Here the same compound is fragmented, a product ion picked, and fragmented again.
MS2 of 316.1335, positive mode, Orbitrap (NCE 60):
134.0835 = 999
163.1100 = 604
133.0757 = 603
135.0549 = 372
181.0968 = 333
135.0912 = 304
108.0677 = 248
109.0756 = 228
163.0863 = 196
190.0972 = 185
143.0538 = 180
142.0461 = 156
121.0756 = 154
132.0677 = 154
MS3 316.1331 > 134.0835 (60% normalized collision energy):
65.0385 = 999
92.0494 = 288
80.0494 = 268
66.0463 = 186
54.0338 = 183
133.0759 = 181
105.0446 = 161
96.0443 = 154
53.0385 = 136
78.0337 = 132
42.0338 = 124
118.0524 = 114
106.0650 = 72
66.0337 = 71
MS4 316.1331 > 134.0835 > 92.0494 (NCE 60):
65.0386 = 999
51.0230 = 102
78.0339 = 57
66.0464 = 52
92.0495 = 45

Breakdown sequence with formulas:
C13H22N3O4S+ -(C5H12NO4S)-> C8H10N2+ -(C2H4N)-> C6H6N+
1. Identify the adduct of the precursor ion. [M+H]+
2. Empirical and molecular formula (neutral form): C13H21N3O4S
3. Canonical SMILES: [nH]1c(C2CCCN(S(=O)(=O)CCC)C2)nc(C(=O)O)c1C
